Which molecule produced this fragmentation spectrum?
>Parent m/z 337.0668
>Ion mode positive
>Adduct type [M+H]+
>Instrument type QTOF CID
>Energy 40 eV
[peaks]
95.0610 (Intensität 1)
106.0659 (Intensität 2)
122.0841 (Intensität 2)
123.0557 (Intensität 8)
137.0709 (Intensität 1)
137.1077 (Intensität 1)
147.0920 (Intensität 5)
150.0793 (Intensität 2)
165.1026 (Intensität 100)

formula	C14H17BrN4O
smiles	Cn1cc(C(=O)Nc2ccncc2Br)c(C(C)(C)C)n1
name	N-(3-bromopyridin-4-yl)-3-tert-butyl-1-methyl-1H-pyrazole-4-carboxamide
